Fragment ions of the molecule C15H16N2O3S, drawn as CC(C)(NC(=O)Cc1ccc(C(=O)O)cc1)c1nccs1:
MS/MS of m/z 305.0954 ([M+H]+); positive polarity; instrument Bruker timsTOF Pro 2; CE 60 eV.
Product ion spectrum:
77.0385 (3), 85.0105 (2), 86.0058 (25), 91.0544 (4), 98.0061 (29), 107.0496 (18), 126.0377 (100), 128.0334 (6), 135.0440 (7)
CCS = 172.4
